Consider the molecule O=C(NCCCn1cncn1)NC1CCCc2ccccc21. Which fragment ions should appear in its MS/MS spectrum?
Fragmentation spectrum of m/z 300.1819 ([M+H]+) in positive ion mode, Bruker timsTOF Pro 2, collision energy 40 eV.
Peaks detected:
73.0397 2
91.0544 19
101.0713 31
110.0716 16
116.0605 2
129.0701 6
131.0861 100
153.0773 14
Ion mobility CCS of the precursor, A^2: 168.4
